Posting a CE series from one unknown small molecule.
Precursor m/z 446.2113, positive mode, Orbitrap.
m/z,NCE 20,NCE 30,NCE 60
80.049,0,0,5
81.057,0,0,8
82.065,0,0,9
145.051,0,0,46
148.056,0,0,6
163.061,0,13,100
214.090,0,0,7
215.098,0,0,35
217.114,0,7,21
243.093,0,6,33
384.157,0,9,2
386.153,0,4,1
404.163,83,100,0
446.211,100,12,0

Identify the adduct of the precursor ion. [M+H]+
What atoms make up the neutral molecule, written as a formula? C24H24FN7O
Translate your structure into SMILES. Cc1cc(F)c(C(=O)Nc2cccc(-c3nncn3C(C)C)n2)cc1-n1cnc(C2CC2)c1
Can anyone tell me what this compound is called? Selonsertib
